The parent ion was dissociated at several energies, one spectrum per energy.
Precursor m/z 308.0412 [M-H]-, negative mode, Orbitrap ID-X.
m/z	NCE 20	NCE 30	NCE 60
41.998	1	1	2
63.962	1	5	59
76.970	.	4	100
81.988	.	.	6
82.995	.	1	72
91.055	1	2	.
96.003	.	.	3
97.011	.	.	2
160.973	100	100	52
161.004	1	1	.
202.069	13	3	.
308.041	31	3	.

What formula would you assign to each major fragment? 82.995 C4H3S-; 76.970 CHO2S-; 63.962 O2S-
MolecularFormula: C14H15NO3S2
In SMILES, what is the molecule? O=C(CS(=O)(=O)c1cccs1)NCCc1ccccc1
